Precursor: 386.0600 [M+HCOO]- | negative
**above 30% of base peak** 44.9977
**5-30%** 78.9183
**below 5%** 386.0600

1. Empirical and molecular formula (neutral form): C15H20BrNO3
2. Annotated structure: O=C(NC1CCCCC1)C1C2CC3C(OC(=O)C31)C2Br
3. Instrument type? Orbitrap ID-X
4. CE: stepped or merged NCE 15/20/60
